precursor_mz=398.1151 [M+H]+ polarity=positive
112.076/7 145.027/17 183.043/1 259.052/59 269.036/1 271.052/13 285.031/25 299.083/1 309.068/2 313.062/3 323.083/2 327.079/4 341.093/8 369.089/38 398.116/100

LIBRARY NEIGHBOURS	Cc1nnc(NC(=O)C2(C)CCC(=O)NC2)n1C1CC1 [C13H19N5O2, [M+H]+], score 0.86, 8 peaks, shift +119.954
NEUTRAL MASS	397.1072
FORMULA	C18H18F3N3O2S
SMILES	Cc1nc(NC(=O)C2(C)CCC(=O)NC2)sc1Cc1ccc(F)c(F)c1F
NAME	3-methyl-N-{4-methyl-5-[(2,3,4-trifluorophenyl)methyl]-1,3-thiazol-2-yl}-6-oxopiperidine-3-carboxamide
INSTRUMENT	Bruker timsTOF Pro 2
COLLISION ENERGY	stepped 20/40/60 eV
CCS	192.8
